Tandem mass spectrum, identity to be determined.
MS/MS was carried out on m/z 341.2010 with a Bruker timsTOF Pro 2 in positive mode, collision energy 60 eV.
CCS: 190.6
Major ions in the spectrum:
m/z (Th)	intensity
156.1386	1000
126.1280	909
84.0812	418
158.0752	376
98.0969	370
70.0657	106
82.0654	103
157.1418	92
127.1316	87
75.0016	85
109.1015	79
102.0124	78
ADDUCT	[M+H]+
FORMULA	C16H28N4O2S
GROUPS	amide; tertiary amine; morpholine
NAME	N-(5-tert-butyl-1,3,4-thiadiazol-2-yl)-2-(2,2,6,6-tetramethylmorpholin-4-yl)acetamide
SMILES	CC1(C)CN(CC(=O)Nc2nnc(C(C)(C)C)s2)CC(C)(C)O1
